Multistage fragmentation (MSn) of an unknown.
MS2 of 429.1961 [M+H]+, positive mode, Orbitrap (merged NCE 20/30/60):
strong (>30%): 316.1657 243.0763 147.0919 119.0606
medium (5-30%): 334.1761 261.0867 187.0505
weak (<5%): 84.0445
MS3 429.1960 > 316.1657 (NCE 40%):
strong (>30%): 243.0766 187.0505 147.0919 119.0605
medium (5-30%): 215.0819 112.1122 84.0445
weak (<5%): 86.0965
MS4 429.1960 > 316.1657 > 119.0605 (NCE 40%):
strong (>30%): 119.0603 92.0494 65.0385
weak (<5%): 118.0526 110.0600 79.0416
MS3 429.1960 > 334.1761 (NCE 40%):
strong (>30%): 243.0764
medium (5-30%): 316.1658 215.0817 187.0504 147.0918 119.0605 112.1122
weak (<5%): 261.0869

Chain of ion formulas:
C22H29N4O3S+ -(C5H7NS)-> C17H22N3O3+ -(C10H15NO3)-> C7H7N2+
Composition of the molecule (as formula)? C22H28N4O3S. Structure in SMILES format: CCN(CC)CCCN1C(=O)C(O)=C(C(=O)c2sc(C)nc2C)C1c1ccncc1.
